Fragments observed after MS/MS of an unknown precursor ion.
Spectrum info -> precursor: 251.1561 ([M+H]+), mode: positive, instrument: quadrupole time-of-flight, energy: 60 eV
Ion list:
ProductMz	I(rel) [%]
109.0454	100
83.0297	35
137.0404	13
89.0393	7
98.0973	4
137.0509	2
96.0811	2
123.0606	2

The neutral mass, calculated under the [M+H]+ assumption, is 251.1561 - 1.0073 = 250.1488 Da.
The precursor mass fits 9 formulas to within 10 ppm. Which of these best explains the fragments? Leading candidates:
C11H20F2N2O2 -1.8 ppm, 76%
C14H19FN2O +2.7 ppm, 100%
C14H22N2S -6.2 ppm, 16%
C17H18N2 +7.3 ppm, 16%
C7H16F2N8 +8.9 ppm, 26%
Most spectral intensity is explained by C14H19FN2O; it sits at +2.7 ppm with RDBE 6.
Working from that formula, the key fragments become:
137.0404 C8H6FO+, loss of C6H14N2
109.0454 C7H6F+, loss of C7H14N2O; fluorobenzyl
98.0973 C6H12N+, loss of C8H8FNO
Compound: Cc1ccc(C(=O)NC2CNCCC2C)cc1F; Formula: C14H19FN2O
